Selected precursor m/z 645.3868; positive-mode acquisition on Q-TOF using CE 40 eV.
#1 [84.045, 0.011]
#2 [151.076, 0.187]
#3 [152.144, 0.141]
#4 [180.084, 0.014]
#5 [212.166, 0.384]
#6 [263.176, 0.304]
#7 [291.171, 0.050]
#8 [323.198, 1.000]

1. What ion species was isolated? [2M+H]+
2. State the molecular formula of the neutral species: C17H26N2O4
3. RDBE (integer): 6
4. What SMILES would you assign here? N1(C(=O)C2CCC(=O)N2)CC(C2CCCCC2)CC1C(=O)OC
